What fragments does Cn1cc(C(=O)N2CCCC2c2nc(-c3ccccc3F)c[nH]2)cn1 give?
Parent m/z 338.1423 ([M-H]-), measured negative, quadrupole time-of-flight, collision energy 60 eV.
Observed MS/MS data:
96.035:35 107.060:26[C6H7N2-] 166.067:32[C12H8N-] 174.060:85[C10H7FN2-] 178.054:24 179.059:26 181.078:50[C12H9N2-] 185.051:47[C11H6FN2-] 191.063:53 198.052:23 200.074:83[C12H9FN2-] 201.084:999[C12H10FN2-] 202.082:30 213.079:26[C11H9N4O-] 213.084:59[C13H10FN2-]
CCS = 201.0
